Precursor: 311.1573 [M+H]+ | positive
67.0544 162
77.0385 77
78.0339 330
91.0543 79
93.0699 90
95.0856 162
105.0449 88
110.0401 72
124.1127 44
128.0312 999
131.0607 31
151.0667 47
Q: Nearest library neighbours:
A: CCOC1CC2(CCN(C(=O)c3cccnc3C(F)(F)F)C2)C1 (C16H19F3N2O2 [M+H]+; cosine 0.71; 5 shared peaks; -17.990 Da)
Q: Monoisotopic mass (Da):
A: 310.1493
Q: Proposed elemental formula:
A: C16H20F2N2O2
Q: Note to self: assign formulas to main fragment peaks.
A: 128.0312 C6H4F2N+, 95.0856 C7H11+, 93.0699 C7H9+, 78.0339 C5H4N+, 67.0544 C5H7+
Q: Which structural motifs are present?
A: amide, pyridine, morpholine
Q: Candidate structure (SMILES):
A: O=C(N1CCOC2(CCCCC2)C1)C(F)(F)c1ccccn1
Q: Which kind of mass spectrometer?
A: Bruker timsTOF Pro 2
Q: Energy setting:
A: 60 eV
Q: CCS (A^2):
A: 167.6
